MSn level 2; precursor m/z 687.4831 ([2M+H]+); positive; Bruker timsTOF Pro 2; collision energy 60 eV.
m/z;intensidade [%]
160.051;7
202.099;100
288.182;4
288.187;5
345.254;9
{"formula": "C19H29N5O", "fragments": "288.182 C15H22N5O+; 202.099 C11H12N3O+; 160.051 C8H6N3O+", "smiles": "Cc1nc2c(cnn2C(C)C)cc1C(=O)N1CCN(C(C)(C)C)CC1", "name": "1-tert-butyl-4-[6-methyl-1-(propan-2-yl)-1H-pyrazolo[3,4-b]pyridine-5-carbonyl]piperazine"}
